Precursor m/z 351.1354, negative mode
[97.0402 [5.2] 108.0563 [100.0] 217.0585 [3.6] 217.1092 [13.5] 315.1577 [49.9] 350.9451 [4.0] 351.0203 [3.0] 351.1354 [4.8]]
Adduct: [M+Cl]-
Neutral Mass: 316.1648
Formula: C15H20N6O2
Neutral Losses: ClH (hydrogen chloride) to 315.1577
Smiles: Cc1ncc(NC(=O)NC2CCCC2Oc2cnn(C)c2)cn1
Instrument: Orbitrap ID-X
Collision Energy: NCE 20%
